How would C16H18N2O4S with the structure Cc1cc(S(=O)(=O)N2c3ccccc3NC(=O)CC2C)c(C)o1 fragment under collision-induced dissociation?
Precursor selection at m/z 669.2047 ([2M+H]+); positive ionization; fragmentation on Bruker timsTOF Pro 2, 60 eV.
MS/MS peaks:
large (>30%) at m/z 159.0922 [C10H11N2+] 161.0719 [C9H9N2O+] 176.0953 [C10H12N2O+].
medium (5-30%) at m/z 119.0616 [C7H7N2+] 133.0769 [C8H9N2+] 134.0840 [C8H10N2+].
